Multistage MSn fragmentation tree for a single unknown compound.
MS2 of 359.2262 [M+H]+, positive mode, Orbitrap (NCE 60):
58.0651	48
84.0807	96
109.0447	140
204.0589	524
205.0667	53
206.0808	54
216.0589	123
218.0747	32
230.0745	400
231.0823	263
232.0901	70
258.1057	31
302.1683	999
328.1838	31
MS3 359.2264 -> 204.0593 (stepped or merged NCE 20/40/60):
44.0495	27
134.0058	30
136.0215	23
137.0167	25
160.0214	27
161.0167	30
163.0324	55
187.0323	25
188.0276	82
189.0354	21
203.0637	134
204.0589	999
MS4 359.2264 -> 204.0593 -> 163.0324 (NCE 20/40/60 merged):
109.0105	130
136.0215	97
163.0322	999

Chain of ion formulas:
C20H31N4S+ -(C10H21N)-> C10H10N3S+ -(C2H3N)-> C8H7N2S+
Assigned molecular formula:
C20H30N4S
What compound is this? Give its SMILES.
CCC(C)(C)C1CCc2sc3ncnc(N4CCN(C)CC4)c3c2C1
